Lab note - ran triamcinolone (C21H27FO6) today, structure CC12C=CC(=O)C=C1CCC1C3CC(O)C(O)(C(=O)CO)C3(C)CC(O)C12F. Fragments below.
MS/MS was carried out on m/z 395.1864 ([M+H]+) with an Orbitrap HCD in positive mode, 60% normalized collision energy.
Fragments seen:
{55.0176, 23}(C3H3O+) {95.0488, 26}(C6H7O+) {105.0695, 68}(C8H9+) {121.0644, 59}(C8H9O+) {143.0854, 28}(C11H11+) {145.0646, 24}(C10H9O+) {147.0801, 100}(C10H11O+) {159.0800, 40}(C11H11O+)
{171.0803, 49}(C12H11O+) {209.0962, 29}(C15H13O+) {210.1039, 23}(C15H14O+)
